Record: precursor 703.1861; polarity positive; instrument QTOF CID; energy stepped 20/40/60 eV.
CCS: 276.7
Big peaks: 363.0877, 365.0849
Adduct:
[2M+Na]+
Neutral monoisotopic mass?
340.0979
What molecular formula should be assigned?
C19H17ClN2O2
